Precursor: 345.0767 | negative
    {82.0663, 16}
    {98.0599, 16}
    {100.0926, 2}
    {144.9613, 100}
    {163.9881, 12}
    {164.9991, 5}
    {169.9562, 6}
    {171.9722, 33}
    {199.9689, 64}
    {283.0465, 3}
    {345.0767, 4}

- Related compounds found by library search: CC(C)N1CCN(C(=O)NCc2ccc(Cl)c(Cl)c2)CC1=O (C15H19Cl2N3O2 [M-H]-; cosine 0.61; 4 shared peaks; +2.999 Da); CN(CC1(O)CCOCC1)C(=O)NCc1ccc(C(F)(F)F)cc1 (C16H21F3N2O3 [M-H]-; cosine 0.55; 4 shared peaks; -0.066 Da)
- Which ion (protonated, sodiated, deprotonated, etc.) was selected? [M-H]-
- Formula: C15H20Cl2N2O3
- Output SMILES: O=C(NCc1ccc(Cl)c(Cl)c1)N1CCCC(OCCO)C1
- Instrument: Bruker timsTOF Pro 2
- Collision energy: 40 eV
- CCS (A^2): 179.1
